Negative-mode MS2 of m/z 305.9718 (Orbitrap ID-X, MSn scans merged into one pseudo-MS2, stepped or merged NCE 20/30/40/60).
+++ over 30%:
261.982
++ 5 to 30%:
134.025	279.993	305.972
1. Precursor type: [M-H]-
2. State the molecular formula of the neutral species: C14H7Cl2NO3
3. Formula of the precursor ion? C14H6Cl2NO3-
4. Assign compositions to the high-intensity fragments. 261.982 C13H6Cl2NO-, 134.025 C7H4NO2-
5. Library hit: Tafamidis
6. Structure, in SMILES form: O=C(O)c1ccc2nc(-c3cc(Cl)cc(Cl)c3)oc2c1
